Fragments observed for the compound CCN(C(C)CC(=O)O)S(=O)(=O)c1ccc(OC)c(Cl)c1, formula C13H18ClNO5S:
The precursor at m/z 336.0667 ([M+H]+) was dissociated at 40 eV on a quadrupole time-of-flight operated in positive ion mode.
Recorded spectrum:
141.0103 : 1000 "C7H6ClO+", 204.9723 : 785 "C7H6ClO3S+", 157.0053 : 664, 169.0169 : 284, 77.0392 : 243 "C6H5+", 110.9998 : 216 "C6H4Cl+", 125.9870 : 204, 113.0159 : 92 "C6H6Cl+", 72.0812 : 46 "C4H10N+", 107.0135 : 34, 139.0054 : 34
CCS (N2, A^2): 169.0
